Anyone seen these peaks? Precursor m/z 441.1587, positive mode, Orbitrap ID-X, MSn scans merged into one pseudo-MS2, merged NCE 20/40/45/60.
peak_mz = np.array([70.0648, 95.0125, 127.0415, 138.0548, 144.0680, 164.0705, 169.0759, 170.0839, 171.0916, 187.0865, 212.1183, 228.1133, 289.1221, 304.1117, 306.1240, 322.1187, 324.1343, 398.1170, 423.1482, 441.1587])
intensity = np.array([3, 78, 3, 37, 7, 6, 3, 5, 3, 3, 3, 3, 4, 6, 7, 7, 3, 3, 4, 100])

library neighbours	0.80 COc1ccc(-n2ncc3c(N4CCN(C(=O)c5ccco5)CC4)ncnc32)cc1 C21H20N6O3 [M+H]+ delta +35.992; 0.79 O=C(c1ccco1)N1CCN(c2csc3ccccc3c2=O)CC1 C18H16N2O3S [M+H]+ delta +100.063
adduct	[M+H]+
formula	C22H24N4O4S
fragments	306.1240 C18H16N3O2+, 304.1117 C15H18N3O2S+, 144.0680 C9H8N2+, 138.0548 C7H8NO2+, 95.0125 C5H3O2+
diagnostic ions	70.0648 = pyrrolinium (proline/pyrrolidine immonium)
rdbe	13
smiles	O=C(c1ccco1)N1CCN(c2ccc3cc(S(=O)(=O)N4CCCC4)ccc3n2)CC1
name	2-[4-(FURAN-2-CARBONYL)PIPERAZIN-1-YL]-6-(PYRROLIDINE-1-SULFONYL)QUINOLINE
